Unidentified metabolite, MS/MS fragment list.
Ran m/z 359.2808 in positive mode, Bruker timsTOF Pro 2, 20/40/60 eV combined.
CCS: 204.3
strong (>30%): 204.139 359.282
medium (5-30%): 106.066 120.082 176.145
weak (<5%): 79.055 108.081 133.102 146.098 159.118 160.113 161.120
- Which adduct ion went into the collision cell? [M+H]+
- Any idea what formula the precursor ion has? C21H35N4O+
- Propose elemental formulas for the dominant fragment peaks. 204.139 C13H18NO+; 176.145 C12H18N+; 120.082 C8H10N+; 108.081 C7H10N+; 106.066 C7H8N+
- Looking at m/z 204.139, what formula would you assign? C13H18NO+
- m/z 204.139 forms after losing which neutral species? C8H17N3
- What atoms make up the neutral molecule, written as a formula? C21H34N4O
- Rings/DBs: 7
- Which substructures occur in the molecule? amide, secondary amine, tertiary amine, aniline nitrogen, benzene ring, piperazine, pyrrolidine
- Predicted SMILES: Cc1c(NCC(C)(C)C)cccc1C(=O)N1CCN(C2CCNC2)CC1
